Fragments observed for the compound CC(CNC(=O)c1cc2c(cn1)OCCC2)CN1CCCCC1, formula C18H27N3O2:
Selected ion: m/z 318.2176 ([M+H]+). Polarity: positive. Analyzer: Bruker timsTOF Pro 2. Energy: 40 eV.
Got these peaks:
# over 30%
134.0604 [C8H8NO+]	162.0555 [C9H8NO2+]	191.0821 [C10H11N2O2+]	233.1290 [C13H17N2O2+]
# 5 to 30%
161.0718 [C9H9N2O+]
# up to 5%
98.0966 [C6H12N+]	140.1439 [C9H18N+]	215.1189 [C13H15N2O+]
